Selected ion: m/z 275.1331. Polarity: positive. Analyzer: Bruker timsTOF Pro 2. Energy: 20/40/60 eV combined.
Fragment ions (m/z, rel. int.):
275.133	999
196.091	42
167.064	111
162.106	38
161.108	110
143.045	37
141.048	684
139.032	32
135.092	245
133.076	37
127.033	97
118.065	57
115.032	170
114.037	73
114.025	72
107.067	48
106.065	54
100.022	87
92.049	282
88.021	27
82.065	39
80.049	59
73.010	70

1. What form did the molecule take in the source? [M+H]+
2. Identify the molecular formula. C14H18N4S
3. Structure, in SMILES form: Cc1csc(N2CCN(Cc3ccccn3)CC2)n1
